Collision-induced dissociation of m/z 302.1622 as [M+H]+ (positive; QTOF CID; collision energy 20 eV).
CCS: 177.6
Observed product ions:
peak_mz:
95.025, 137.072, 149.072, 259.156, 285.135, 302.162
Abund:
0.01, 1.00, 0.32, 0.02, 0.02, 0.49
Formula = C15H19N5O2
Smiles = N(Cc1cc2n(n1)CCCO2)C(=O)c1cnn(C2CCC2)c1
